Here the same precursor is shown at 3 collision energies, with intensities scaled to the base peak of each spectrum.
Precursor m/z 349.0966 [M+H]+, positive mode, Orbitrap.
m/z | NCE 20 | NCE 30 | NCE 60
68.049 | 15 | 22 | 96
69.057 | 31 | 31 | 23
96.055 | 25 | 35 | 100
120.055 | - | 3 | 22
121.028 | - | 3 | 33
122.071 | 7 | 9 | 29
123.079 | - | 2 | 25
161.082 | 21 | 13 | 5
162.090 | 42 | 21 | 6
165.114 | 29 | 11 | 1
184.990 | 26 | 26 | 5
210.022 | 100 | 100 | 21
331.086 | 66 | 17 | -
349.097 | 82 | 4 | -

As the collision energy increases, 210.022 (C9H8NO3S+) gives way to 96.055 (C4H6N3+) as the dominant ion.
Assign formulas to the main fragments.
331.086 C15H15N4O3S+, 210.022 C9H8NO3S+, 184.990 C7H5O4S+, 165.114 C8H13N4+, 162.090 C8H10N4+, 161.082 C8H9N4+, 123.079 C6H9N3+, 122.071 C6H8N3+
Composition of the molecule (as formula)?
C15H16N4O4S
Canonical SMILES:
O=C(O)c1ccccc1S(=O)(=O)N1CCN(c2cnccn2)CC1
